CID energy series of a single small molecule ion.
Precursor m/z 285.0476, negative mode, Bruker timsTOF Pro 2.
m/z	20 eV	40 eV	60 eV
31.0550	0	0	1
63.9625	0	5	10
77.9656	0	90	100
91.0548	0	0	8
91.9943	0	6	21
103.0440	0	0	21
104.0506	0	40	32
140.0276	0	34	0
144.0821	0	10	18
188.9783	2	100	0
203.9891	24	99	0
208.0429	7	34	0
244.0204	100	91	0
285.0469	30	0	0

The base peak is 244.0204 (C10H11ClNO2S-) when the collision energy is low and 77.9656 (NO2S-) when it is high.
ADDUCT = [M-H]-
FRAGMENTS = 244.0204 C10H11ClNO2S-; 208.0429 C10H10NO2S-; 203.9891 C7H7ClNO2S-; 188.9783 C7H6ClO2S-; 77.9656 NO2S-; 63.9625 O2S-
FORMULA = C12H15ClN2O2S
SMILES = CCC(CC#N)NS(=O)(=O)c1ccc(C)cc1Cl
